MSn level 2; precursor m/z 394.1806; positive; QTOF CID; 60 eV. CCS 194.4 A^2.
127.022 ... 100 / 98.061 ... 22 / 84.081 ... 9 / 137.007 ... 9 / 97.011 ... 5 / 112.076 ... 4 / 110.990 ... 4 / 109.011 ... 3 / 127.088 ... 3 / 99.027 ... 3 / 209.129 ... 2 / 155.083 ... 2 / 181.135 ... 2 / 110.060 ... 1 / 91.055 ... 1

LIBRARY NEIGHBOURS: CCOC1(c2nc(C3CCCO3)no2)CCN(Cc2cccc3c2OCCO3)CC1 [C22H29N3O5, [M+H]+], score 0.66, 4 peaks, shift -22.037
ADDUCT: [M+H]+
FORMULA: C19H27N3O4S
FRAGMENTS: 137.007 C7H5OS+; 127.022 C6H7OS+; 112.076 C6H10NO+; 109.011 C6H5S+; 98.061 C5H8NO+; 97.011 C5H5S+; 84.081 C5H10N+
DIAGNOSTIC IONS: 84.081 = tetrahydropyridinium (piperidine type)
SMILES: COC(=O)CC(NC(=O)C1CCCN(C(=O)N2CCCC2)C1)c1cccs1
